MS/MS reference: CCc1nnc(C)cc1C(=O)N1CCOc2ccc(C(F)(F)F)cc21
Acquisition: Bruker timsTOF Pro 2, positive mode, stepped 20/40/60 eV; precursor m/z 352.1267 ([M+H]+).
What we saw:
strong (>30%): 121.076 352.128
medium (5-30%): 77.039 122.084 149.071
weak (<5%): 91.055 94.053 151.087 262.055 302.074 303.081 332.121
CCS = 172.1
